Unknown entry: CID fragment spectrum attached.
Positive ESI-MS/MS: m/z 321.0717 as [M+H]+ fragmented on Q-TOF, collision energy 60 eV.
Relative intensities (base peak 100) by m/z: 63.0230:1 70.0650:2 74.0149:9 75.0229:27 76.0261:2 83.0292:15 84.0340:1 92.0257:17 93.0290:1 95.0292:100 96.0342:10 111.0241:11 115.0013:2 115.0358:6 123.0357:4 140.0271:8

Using [M+H]+, the arithmetic 321.0717 - 1.0073 gives 320.0644 Da for M.
94 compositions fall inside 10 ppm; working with C12H14F2N2O4S (+0.6 ppm; RDBE 6).
Fragment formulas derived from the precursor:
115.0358 C6H5F2+, loss of C6H10N2O4S
95.0292 C6H4F+, loss of C6H11FN2O4S
92.0257 C6H4O+, loss of C6H11F2N2O3S
75.0229 C6H3+, loss of C6H12F2N2O4S
74.0149 C6H2+, loss of C6H13F2N2O4S
Compound: NC(=O)C1CCCN1S(=O)(=O)c1ccccc1OC(F)F; Formula: C12H14F2N2O4S
